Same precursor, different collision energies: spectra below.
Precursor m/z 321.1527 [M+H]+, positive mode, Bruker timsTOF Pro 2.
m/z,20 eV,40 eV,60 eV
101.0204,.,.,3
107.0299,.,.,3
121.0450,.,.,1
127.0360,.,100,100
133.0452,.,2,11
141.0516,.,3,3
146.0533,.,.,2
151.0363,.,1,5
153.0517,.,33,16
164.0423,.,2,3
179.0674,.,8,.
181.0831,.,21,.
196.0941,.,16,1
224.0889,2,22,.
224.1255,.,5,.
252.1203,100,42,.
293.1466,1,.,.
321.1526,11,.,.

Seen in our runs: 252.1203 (C14H16F2NO+) tops the low-energy scan, 127.0360 (C7H5F2+) tops the high-energy scan.
Which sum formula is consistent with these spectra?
C16H18F2N4O
Deduced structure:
O=C(CCn1ccnn1)N1CCCC(c2cc(F)ccc2F)C1
